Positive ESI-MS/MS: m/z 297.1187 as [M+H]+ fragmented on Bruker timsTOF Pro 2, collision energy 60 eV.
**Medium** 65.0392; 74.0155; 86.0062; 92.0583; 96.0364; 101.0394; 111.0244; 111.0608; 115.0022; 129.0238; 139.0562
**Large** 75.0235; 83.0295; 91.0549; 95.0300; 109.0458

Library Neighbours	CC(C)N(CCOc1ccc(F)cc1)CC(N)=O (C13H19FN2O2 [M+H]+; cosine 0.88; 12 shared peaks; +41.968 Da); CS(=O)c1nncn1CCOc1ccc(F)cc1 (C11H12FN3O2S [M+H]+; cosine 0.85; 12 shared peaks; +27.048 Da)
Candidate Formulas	C13H17FN4OS (+2.4 ppm), C15H15F3N2O (-7.5 ppm), C8H20N6O2S2 (+8.5 ppm), C7H17ClF4N6 (-8.5 ppm), C13H14F2N4O2 (+9.9 ppm); 34 CHNOPSFCl formulas within 10 ppm
Formula	C13H17FN4OS
Precursor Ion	C13H18FN4OS+
Fragments	111.0608 C7H8F+; 111.0244 C6H4FO+; 109.0458 C7H6F+; 95.0300 C6H4F+; 83.0295 C5H4F+
Rdbe	7
Groups	thioether; benzene ring; aryl fluoride
Smiles	CC(C)Cn1nnnc1SCCOc1ccccc1F
